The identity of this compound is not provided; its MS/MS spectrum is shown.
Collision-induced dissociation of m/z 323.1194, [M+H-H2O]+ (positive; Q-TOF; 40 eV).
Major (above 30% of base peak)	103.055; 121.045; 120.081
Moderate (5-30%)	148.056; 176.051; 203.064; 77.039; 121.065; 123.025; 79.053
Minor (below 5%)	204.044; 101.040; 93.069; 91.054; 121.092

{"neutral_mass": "340.1223", "precursor_ion": "C19H16FN2O2+", "fragments": "176.051 C10H7FNO+, 148.056 C9H7FN+, 121.065 C8H9O+, 120.081 C8H10N+, 103.055 C8H7+", "diagnostic_ions": "91.054 = benzyl/tropylium", "formula": "C19H17FN2O3", "rdbe": "12", "groups": "amide, alcohol, benzene ring, aryl fluoride", "smiles": "O=C(Cc1coc(-c2ccc(F)cc2)n1)NC(CO)c1ccccc1"}
